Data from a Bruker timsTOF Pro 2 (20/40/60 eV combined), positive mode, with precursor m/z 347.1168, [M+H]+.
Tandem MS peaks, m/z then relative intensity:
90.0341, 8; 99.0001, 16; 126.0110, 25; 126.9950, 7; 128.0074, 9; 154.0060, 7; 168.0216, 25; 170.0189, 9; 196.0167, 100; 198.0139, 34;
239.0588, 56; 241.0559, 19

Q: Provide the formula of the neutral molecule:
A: C18H19ClN2O3
Q: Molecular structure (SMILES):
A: CC(=O)Nc1ccc(Cl)c(C(=O)NCCOc2ccc(C)cc2)c1
Q: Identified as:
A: 2-chloro-5-acetamido-N-[2-(4-methylphenoxy)ethyl]benzamide
